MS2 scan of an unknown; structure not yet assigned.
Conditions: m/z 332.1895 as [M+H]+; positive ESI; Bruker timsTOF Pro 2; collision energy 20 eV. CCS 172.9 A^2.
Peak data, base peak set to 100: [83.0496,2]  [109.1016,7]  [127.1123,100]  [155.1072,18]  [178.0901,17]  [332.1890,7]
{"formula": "C16H29NO4S", "smiles": "C1CS(=O)(=O)C(C)(C)CCN1C(=O)C(C)(C)C1CCOCC1"}
